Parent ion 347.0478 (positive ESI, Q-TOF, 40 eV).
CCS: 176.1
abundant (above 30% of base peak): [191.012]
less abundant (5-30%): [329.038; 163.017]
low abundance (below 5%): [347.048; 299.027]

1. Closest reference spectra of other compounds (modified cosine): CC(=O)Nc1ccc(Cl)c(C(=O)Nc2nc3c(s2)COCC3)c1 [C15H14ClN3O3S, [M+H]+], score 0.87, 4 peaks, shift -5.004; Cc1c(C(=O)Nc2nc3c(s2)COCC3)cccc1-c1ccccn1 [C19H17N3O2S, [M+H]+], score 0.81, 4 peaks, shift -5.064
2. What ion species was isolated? [M+H]+
3. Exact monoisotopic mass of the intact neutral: 346.0399
4. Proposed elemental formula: C14H10F4N2O2S
5. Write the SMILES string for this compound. O=C(Nc1nc2c(s1)COCC2)c1ccc(F)c(C(F)(F)F)c1
6. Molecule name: 4-fluoro-N-{4H,6H,7H-pyrano[4,3-d][1,3]thiazol-2-yl}-3-(trifluoromethyl)benzamide
